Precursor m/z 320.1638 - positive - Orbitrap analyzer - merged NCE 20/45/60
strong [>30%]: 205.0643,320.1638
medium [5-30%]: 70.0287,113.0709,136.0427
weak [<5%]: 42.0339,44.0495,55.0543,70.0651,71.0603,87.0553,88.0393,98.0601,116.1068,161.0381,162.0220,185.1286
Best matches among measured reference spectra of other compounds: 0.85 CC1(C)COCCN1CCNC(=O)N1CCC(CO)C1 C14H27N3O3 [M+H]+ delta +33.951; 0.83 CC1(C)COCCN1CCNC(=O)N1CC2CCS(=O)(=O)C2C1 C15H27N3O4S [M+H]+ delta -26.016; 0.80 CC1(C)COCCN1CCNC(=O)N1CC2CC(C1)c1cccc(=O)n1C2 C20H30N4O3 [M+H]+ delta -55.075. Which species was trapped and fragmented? [M+H]+. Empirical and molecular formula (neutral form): C13H25N3O4S. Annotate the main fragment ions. 205.0643 C7H13N2O3S+, 113.0709 C5H9N2O+, 70.0287 C3H4NO+. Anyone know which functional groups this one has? sulfone, tertiary amine, urea, morpholine. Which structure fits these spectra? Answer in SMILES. CC1(C)COCCN1CCNC(=O)N1CCS(=O)(=O)CC1.
